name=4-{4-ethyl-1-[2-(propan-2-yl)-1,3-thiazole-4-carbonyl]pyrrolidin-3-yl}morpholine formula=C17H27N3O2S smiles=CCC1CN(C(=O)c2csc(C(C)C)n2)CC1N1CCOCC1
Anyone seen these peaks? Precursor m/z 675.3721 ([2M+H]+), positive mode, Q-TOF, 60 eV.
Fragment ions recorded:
338.1892 43 C17H28N3O2S+
251.1222 77 C13H19N2OS+
171.0590 6 C7H11N2OS+
154.0322 100 C7H8NOS+
127.0859 5 C6H11N2O+
111.0541 7
CCS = 256.0
